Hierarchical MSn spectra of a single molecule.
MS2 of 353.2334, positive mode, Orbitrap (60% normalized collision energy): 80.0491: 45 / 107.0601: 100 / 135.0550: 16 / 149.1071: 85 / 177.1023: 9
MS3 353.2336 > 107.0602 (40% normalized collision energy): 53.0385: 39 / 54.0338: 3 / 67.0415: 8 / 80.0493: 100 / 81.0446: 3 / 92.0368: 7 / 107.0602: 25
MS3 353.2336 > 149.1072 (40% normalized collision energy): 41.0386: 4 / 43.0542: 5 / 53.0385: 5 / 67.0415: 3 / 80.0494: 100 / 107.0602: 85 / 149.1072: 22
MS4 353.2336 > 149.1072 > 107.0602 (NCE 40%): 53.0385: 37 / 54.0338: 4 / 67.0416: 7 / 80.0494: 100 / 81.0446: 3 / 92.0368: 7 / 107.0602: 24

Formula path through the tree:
C21H29N4O+ -(C15H22N2O)-> C6H7N2+
C21H29N4O+ -(C12H16N2O)-> C9H13N2+ -(C3H6)-> C6H7N2+
adduct: [M+H]+
formula: C21H28N4O
smiles: CCCn1ncc(C(=O)NCC2CCN(c3ccccc3)C2)c1C1CC1
